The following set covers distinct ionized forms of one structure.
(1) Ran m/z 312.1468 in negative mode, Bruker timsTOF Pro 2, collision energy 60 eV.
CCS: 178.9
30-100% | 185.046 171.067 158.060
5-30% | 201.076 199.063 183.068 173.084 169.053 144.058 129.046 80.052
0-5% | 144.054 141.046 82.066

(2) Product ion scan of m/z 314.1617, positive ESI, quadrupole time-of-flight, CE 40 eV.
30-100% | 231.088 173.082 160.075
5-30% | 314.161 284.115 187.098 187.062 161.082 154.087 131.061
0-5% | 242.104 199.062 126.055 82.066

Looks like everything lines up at 313.1541 from 312.1468 as [M-H]-; 313.1544 from 314.1617 as [M+H]+ neutral.
{"formula": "C16H19N5O2", "fragments": "from the [M-H]- precursor, 185.046 C9H5N4O-; 173.084 C9H9N4-; 171.067 C9H7N4-; 169.053 C9H5N4-; 80.052 C5H6N-", "smiles": "n1cccc(-c2cc(NC(=O)C(C)(C#N)CC)n(CCO)n2)c1", "name": "2-cyano-N-[1-(2-hydroxyethyl)-3-(pyridin-3-yl)-1H-pyrazol-5-yl]-2-methylbutanamide"}
